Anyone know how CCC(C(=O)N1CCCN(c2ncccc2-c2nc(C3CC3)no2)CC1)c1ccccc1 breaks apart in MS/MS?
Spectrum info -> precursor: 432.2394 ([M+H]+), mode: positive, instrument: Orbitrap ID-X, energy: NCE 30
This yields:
big peaks [above 30% of base peak]: 119.0853 [C9H11+]; 204.1382 [C13H18NO+]; 229.1085 [C12H13N4O+]; 286.1664 [C15H20N5O+] | mid-size peaks [5-30%]: 58.0650 [C3H8N+]; 91.0540 [C7H7+]; 161.0708; 241.1085 [C13H13N4O+]; 243.1241 [C13H15N4O+]; 432.2393 [C25H30N5O2+] | small peaks [below 5%]: 190.1225 [C12H16NO+]
